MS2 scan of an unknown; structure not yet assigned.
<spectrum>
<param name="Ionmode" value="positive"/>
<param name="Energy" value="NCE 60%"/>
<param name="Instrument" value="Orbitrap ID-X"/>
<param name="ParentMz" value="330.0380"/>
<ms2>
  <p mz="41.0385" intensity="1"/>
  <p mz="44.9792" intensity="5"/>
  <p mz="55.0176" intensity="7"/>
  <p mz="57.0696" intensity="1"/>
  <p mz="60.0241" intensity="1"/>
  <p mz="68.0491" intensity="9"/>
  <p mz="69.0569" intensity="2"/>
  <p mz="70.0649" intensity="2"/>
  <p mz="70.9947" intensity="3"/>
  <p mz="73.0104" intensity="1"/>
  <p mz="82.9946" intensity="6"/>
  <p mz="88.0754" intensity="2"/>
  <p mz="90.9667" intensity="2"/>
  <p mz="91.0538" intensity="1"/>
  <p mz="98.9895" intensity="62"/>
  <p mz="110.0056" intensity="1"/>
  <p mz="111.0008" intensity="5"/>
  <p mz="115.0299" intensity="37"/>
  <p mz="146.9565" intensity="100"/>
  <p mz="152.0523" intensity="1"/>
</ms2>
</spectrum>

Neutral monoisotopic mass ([M+H]+): 330.0380 - 1.0073 = 329.0307 Da
Of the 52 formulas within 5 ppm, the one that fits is C12H12FN3O3S2 (+0.9 ppm, RDBE 8).
Assigned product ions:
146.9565 C4H3O2S2+, loss of C8H10FN3O
115.0299 C4H4FN2O+, loss of C8H9NO2S2
82.9946 C4H3S+, loss of C8H10FN3O3S
68.0491 C4H6N+, loss of C8H7FN2O3S2
55.0176 C3H3O+, loss of C9H10FN3O2S2
The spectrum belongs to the C12H12FN3O3S2 compound O=S(=O)(c1cccs1)N1CCC(Oc2ncc(F)cn2)C1.
